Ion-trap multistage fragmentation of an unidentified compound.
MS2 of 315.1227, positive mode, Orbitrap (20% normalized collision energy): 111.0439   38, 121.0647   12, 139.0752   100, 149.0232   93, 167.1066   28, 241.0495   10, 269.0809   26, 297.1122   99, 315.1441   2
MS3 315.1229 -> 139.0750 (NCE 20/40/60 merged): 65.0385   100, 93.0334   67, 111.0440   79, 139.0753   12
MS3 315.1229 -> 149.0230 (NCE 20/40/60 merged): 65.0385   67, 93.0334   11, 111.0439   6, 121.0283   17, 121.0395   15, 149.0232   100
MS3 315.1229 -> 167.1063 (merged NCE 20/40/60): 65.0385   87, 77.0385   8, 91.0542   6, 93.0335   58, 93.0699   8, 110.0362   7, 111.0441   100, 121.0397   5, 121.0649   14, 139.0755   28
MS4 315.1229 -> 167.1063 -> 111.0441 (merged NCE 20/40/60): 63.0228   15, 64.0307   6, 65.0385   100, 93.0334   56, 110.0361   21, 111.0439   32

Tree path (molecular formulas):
C18H19O5+ -(C10H8O3)-> C8H11O2+
C18H19O5+ -(C10H14O2)-> C8H5O3+
C18H19O5+ -(C8H4O3)-> C10H15O2+ -(C4H8)-> C6H7O2+
Identify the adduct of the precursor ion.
[M+H]+
Top-ranked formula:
C18H18O5
Any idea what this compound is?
2-(3,4-diethoxybenzoyl)benzoic Acid
Resolved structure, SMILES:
CCOc1ccc(C(=O)c2ccccc2C(=O)O)cc1OCC
